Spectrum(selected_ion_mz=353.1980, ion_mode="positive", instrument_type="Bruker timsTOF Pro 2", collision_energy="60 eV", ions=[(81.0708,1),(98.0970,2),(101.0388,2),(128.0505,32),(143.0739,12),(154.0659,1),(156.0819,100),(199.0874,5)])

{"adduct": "[M+H]+", "formula": "C20H24N4O2", "smiles": "O=C1CN(C(=O)NCCc2ccc3ccccc3n2)C2CCCCC2N1"}
